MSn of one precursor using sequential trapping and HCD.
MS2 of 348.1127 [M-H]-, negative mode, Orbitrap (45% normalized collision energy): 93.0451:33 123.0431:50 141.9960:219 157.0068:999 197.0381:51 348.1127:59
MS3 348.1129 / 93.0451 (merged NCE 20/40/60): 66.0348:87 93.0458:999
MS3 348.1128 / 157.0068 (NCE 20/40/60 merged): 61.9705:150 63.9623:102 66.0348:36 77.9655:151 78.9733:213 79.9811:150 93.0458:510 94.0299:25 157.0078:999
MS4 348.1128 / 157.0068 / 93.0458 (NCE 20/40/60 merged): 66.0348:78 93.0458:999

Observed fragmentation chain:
C15H18N5O3S-, minus C10H13N3O3S gives C5H5N2-
C15H18N5O3S-, minus C10H13N3O gives C5H5N2O2S-, minus O2S gives C5H5N2-
1. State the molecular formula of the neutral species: C15H19N5O3S
2. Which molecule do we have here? N-[1-(3-ETHOXYPYRAZIN-2-YL)PYRROLIDIN-3-YL]PYRIDINE-3-SULFONAMIDE
3. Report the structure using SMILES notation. CCOc1nccnc1N1CCC(NS(=O)(=O)c2cccnc2)C1
